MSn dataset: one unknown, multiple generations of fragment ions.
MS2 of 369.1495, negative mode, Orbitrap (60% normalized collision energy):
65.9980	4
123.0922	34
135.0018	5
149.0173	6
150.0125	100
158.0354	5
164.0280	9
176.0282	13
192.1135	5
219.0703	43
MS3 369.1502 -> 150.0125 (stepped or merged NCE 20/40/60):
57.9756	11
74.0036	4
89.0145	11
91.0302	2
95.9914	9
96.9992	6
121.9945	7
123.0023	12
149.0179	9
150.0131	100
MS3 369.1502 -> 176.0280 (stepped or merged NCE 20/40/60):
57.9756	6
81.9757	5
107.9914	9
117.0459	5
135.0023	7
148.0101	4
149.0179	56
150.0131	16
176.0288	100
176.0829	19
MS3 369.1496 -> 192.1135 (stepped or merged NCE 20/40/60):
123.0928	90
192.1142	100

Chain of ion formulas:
C18H21N6OS- -(C12H17N3O)-> C6H4N3S-
C18H21N6OS- -(C10H15N3O)-> C8H6N3S-
C18H21N6OS- -(C8H7N3S)-> C10H14N3O-
adduct	[M-H]-
formula	C18H22N6OS
smiles	CC(C)(C)c1[nH]ncc1C(=O)N1CCN(c2ncnc3sccc23)CC1
